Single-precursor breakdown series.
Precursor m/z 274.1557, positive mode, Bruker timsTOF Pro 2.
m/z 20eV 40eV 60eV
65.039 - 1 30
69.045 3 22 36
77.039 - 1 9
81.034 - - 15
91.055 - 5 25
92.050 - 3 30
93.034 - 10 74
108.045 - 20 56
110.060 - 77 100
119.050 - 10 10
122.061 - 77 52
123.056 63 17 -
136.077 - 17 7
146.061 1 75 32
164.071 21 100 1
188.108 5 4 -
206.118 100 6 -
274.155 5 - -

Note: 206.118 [C12H16NO2+] is the top peak at low CE, replaced by 110.060 [C6H8NO+] once the energy is high.
The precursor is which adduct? [M+H]+. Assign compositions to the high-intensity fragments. 206.118 C12H16NO2+; 164.071 C9H10NO2+; 146.061 C9H8NO+; 136.077 C8H10NO+; 123.056 C6H7N2O+; 122.061 C7H8NO+; 119.050 C8H7O+; 110.060 C6H8NO+. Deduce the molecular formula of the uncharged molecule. C15H19N3O2. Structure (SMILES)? CC(C)Oc1ccc(NC(=O)CCn2cccn2)cc1.
